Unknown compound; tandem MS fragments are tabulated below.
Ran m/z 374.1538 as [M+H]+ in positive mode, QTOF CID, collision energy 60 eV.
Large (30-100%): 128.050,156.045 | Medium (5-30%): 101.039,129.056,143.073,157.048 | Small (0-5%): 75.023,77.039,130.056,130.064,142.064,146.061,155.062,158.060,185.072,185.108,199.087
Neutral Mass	373.1460
Precursor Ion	C19H24N3O3S+
Fragments	185.108 C12H13N2+, 156.045 C10H6NO+, 128.050 C9H6N+
Diagnostic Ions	77.039 = phenyl
Formula	C19H23N3O3S
Rdbe	10
Groups	amide, benzene ring, pyridine, morpholine
Smiles	C1COC2(CCS(=O)(=NC)CC2)CN1C(=O)c1cccc2cnccc12
